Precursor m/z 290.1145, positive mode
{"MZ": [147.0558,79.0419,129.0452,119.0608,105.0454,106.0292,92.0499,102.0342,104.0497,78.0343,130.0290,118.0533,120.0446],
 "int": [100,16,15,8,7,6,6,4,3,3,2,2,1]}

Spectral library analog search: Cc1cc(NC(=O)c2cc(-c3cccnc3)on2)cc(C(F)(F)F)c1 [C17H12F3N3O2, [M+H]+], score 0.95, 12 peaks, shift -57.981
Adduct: [M+H]+
Formula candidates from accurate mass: C17H14F3N (-2.1 ppm), C12H20NO5P (-2.4 ppm), C14H15N3O4 (+3.3 ppm), C12H17F2N3OS (+4.1 ppm); 31 CHNOPSFCl formulas within 10 ppm
From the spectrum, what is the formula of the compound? C14H15N3O4
Precursor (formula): C14H16N3O4+
Identify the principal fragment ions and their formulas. 147.0558 C8H7N2O+; 129.0452 C8H5N2+; 119.0608 C7H7N2+; 106.0292 C6H4NO+; 79.0419 C5H5N+
Identify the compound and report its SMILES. CC(C)C(NC(=O)c1cc(-c2cccnc2)on1)C(=O)O
Structure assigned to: 3-methyl-2-{[5-(pyridin-3-yl)-1,2-oxazol-3-yl]formamido}butanoic acid
Instrument: Bruker timsTOF Pro 2
CE: 40 eV
CCS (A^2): 181.1
